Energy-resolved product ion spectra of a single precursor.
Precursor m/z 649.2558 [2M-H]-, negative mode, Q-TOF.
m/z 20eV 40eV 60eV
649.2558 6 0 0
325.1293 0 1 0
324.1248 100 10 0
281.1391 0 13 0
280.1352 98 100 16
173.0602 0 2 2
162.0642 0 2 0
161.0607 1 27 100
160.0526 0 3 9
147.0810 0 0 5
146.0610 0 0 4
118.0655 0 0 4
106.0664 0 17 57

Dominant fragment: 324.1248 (C19H18NO4-) at low energy, 161.0607 (C10H9O2-) at high energy.
Q: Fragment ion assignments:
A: 324.1248 C19H18NO4-; 280.1352 C18H18NO2-; 161.0607 C10H9O2-; 106.0664 C7H8N-
Q: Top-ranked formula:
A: C19H19NO4
Q: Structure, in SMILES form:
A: Cc1cc2c(cc1C)C(C(=O)Nc1cccc(CC(=O)O)c1)CO2
